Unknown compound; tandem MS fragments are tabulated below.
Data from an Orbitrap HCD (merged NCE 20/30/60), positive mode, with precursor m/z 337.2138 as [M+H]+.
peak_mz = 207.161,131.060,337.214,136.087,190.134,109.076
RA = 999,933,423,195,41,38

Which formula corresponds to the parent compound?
C19H24N6
Detected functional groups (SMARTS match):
secondary amine, benzene ring, piperidine, imidazole, pyrimidine
SMILES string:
c1(N2CCC(NCc3ccc4nc[nH]c4c3)CC2)cc(CC)ncn1
